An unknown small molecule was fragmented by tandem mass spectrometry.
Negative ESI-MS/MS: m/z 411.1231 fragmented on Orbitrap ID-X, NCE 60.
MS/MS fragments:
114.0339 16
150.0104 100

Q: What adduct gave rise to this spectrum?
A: [M+HCOO]-
Q: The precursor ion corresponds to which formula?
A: C21H20ClN4O3-
Q: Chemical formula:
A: C20H19ClN4O
Q: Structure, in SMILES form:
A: CCCn1cnc2cc(CNC(=O)c3cc4cc(Cl)ccc4[nH]3)ccc21
Q: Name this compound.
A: 5-CHLORO-N-[(1-PROPYL-1H-1,3-BENZODIAZOL-5-YL)METHYL]-1H-INDOLE-2-CARBOXAMIDE
